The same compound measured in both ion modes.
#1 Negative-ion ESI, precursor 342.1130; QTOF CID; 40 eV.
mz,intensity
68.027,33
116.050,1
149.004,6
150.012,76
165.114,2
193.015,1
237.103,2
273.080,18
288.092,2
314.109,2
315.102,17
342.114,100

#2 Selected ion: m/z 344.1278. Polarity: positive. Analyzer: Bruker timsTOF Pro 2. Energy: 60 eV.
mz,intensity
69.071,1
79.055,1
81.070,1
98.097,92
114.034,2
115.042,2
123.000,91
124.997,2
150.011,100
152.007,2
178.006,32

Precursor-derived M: 343.1203 from 342.1130 as [M-H]-; 343.1205 from 344.1278 as [M+H]+.
What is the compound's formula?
C17H18ClN5O
Peak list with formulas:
from the [M-H]- precursor, 315.102 C16H16ClN4O-, 273.080 C15H14ClN2O-, 150.012 C8H5ClN-, 149.004 C8H4ClN-, 68.027 C2H2N3-
Identify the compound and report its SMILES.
O=C(c1[nH]c2ccccc2c1Cl)N1CCC(Cn2cncn2)CC1
